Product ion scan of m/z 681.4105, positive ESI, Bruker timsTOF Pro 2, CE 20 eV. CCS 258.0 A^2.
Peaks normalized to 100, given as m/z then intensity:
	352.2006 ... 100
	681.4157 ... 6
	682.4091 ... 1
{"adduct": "[2M+Na]+", "neutral_mass": "329.2103", "formula": "C19H27N3O2", "precursor_ion": "C38H54N6NaO4+", "fragments": "352.2006 C19H27N3NaO2+"}
